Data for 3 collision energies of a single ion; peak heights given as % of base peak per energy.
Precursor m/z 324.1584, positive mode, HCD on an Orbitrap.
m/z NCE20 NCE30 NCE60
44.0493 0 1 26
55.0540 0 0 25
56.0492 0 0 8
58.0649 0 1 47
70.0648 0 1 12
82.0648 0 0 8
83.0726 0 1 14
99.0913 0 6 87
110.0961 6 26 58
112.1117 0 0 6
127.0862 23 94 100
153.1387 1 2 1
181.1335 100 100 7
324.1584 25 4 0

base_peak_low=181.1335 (C10H17N2O+); base_peak_high=127.0862 (C6H11N2O+)
adduct	[M+H]+
fragments	181.1335 C10H17N2O+; 127.0862 C6H11N2O+; 110.0961 C7H12N+; 99.0913 C5H11N2+; 83.0726 C5H9N+; 70.0648 C4H8N+; 58.0649 C3H8N+; 55.0540 C4H7+
formula	C15H22ClN5O
smiles	CN1CCC(N2CCC(N(C)c3ncc(Cl)cn3)CC2)C1=O
name	3-{4-[(5-chloropyrimidin-2-yl)(methyl)amino]piperidin-1-yl}-1-methylpyrrolidin-2-one
